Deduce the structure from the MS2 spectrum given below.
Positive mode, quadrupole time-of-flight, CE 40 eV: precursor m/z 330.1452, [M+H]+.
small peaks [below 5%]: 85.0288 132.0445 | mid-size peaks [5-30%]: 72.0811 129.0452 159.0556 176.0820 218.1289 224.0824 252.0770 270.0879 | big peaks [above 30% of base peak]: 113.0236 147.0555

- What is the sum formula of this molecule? C17H19N3O4
- Structure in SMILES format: CC(C)N(Cc1nc2ccccc2c(=O)[nH]1)C(=O)C1CC1C(=O)O
